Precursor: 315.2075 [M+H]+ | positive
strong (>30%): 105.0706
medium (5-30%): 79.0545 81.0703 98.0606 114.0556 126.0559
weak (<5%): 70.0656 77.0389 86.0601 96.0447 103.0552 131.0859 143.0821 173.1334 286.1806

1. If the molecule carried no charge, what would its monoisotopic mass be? 314.1994
2. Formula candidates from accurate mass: C14H29F3N2S (-0.4 ppm), C10H28FN6O2P (+2.2 ppm), C19H26N2O2 (+2.5 ppm), C14H26F4N2O (+6.7 ppm), C12H23FN8O (+7.4 ppm); 18 CHNOPSFCl formulas within 10 ppm
3. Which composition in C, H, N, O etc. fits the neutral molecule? C19H26N2O2
4. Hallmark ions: 77.0389 = phenyl
5. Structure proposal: Cc1cccc(C2(CNC(=O)C3CCC(=O)NC3)CCCC2)c1
6. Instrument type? Bruker timsTOF Pro 2
7. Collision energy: 40 eV
8. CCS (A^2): 173.5
